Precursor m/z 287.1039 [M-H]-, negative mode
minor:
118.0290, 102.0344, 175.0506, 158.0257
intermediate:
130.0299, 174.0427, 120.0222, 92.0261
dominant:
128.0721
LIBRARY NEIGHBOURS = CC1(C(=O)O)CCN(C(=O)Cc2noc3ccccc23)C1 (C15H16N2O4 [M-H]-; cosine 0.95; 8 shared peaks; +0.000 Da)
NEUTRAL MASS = 288.1110
FORMULA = C15H16N2O4
PRECURSOR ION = C15H15N2O4-
SMILES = O=C(O)C1CCCN(C(=O)Cc2noc3ccccc23)C1
INSTRUMENT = Bruker timsTOF Pro 2
COLLISION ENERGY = 40 eV
CCS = 165.9
